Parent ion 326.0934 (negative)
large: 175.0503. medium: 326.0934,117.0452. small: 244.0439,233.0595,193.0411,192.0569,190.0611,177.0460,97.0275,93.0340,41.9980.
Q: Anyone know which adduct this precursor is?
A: [M-H]-
Q: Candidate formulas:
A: C13H23Cl2NO4 (+0.8 ppm), C9H15F6N3O3 (-3.3 ppm), C17H14FN3O3 (-3.8 ppm); 30 CHNOPSFCl formulas within 5 ppm
Q: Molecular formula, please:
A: C17H14FN3O3
Q: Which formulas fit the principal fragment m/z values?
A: 93.0340 C6H5O-
Q: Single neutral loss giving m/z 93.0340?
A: C11H8FN3O2
Q: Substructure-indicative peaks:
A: 41.9980 = cyanate
Q: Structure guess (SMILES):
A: O=C(COc1ccccc1)Nc1nnc(Cc2ccc(F)cc2)o1
Q: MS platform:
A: Orbitrap ID-X
Q: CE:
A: NCE 30
